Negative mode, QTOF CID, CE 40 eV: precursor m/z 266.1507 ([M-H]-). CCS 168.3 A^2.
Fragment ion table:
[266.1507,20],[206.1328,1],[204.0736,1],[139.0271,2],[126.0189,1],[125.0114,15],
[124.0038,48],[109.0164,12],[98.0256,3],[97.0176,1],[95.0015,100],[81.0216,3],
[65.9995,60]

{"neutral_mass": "267.1583", "formula": "C13H21N3O3", "rdbe": "5", "smiles": "C1(C)(C)CN(C)CCN1Cc1oncc1C(=O)OC"}
